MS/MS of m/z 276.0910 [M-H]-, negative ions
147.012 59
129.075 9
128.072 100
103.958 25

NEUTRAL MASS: 277.0984
FORMULA: C11H19NO5S
SMILES: CC(C)S(=O)(=O)CC(=O)N1CCCC(C(=O)O)C1
NAME: 1-[2-(propane-2-sulfonyl)acetyl]piperidine-3-carboxylic acid
INSTRUMENT: Bruker timsTOF Pro 2
COLLISION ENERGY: 40 eV
CCS: 161.6
